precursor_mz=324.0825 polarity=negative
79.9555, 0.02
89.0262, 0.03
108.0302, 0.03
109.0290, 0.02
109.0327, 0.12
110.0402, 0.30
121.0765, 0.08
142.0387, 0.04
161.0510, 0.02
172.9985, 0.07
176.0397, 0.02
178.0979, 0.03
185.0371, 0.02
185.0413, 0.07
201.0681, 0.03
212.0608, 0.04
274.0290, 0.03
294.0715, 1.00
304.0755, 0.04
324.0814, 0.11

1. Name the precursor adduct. [M-H]-
2. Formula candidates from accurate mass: C14H16FN3O3S (+0.4 ppm), C16H20ClNO2S (-1.7 ppm), C10H15F3N5O2P (-5.4 ppm); 66 CHNOPSFCl formulas within 10 ppm
3. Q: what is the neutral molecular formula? C14H16FN3O3S
4. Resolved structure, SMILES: O=S(=O)(Nc1c(F)cccc1CO)c1cn2c(n1)CCCC2
5. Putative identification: N-[2-fluoro-6-(hydroxymethyl)phenyl]-5H,6H,7H,8H-imidazo[1,2-a]pyridine-2-sulfonamide
6. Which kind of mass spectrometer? Bruker timsTOF Pro 2
7. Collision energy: 40 eV
8. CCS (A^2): 249.5
